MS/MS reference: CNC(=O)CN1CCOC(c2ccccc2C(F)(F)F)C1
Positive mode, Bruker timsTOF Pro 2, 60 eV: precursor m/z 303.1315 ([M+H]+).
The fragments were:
STRONG (>30%):
128.051; 130.066; 133.046; 148.056; 151.036; 159.042; 198.053
MEDIUM (5-30%):
109.045; 144.081; 147.054; 153.051; 160.056; 166.047; 174.092; 180.062; 185.050
